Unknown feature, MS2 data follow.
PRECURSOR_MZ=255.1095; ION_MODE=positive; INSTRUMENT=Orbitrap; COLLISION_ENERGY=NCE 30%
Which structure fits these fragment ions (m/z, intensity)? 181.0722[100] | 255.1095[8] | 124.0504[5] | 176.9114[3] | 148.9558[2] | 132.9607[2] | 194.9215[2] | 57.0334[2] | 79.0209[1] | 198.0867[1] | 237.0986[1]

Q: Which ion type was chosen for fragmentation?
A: [M+H]+
Q: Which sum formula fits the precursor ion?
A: C10H15N4O4+
Q: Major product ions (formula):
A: 181.0722 C7H9N4O2+
Q: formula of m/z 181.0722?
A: C7H9N4O2+
Q: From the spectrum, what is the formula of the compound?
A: C10H14N4O4
Q: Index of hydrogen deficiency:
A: 6
Q: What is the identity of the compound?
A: dyphylline
Q: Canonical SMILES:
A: C(O)C(O)Cn1cnc2c1c(=O)n(C)c(=O)n2C
Q: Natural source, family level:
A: Rutaceae
